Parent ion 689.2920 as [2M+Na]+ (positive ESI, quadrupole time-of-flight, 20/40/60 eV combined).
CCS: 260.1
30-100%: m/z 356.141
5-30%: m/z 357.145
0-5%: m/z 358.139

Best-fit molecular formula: C17H23N3O2S
